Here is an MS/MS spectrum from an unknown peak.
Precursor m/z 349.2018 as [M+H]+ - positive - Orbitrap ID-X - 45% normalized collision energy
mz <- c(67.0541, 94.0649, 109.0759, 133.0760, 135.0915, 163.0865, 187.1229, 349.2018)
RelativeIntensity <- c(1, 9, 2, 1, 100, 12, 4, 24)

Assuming [M+H]+, what neutral mass results? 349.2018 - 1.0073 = 348.1945 Da.
How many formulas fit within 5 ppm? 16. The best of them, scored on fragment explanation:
C11H22F2N10O -0.3 ppm, 100%
C21H24N4O -1.4 ppm, 100%
C13H26ClFN8 -2.2 ppm, 96%
C18H25FN4O2 -4.7 ppm, 100%
Tie-break: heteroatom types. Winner C21H24N4O (-1.4 ppm, RDBE 12); runner-up C11H22F2N10O needs more element kinds.
Explaining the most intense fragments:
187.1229 C12H15N2+, loss of C9H10N2O
163.0865 C9H11N2O+, loss of C12H14N2
135.0915 C8H11N2+, loss of C13H14N2O
94.0649 C6H8N+, loss of C15H17N3O
Likely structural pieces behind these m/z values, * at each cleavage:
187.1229 *N1CCC(C#N)(c2ccccc2)CC1
163.0865 *C(=O)C1CCc2nc(C)[nH]c2C1
135.0915 *C1CCc2nc(C)[nH]c2C1
All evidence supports C21H24N4O with the connectivity Cc1nc2c([nH]1)CC(C(=O)N1CCC(C#N)(c3ccccc3)CC1)CC2.
